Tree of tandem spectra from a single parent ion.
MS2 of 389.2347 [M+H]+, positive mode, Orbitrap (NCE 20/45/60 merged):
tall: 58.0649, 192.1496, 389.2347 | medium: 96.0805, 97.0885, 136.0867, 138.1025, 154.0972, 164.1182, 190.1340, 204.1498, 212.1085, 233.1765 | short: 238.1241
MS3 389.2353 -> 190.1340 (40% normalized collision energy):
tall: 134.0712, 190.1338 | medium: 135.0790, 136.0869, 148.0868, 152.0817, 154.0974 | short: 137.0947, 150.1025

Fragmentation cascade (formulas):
C21H30FN4O2+ -(C10H14FNO2)-> C11H16N3+
- So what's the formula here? C21H29FN4O2
- Suggested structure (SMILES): OC(COc1ccccc1F)CN1CCCC(c2nnc3n2CCCCC3)C1
